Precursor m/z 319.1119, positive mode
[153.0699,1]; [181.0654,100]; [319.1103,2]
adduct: [M+H]+
neutral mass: 318.1038
formula: C16H18N2O3S
precursor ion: C16H19N2O3S+
smiles: CS(=O)(=O)NCCNC(=O)c1ccc(-c2ccccc2)cc1
name: N-(2-methanesulfonamidoethyl)-[1,1'-biphenyl]-4-carboxamide
instrument: Bruker timsTOF Pro 2
collision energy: 20 eV
ccs: 179.0
